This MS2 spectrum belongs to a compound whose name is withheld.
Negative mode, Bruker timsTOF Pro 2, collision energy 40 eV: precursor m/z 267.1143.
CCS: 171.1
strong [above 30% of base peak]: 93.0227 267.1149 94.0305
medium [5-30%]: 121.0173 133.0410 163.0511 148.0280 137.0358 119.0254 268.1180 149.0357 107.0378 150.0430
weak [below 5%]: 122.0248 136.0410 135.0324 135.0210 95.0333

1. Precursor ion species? [M-H]-
2. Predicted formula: C16H16N2O2
3. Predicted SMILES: O=C(c1ccc(O)cn1)N1CCC(c2ccccc2)C1
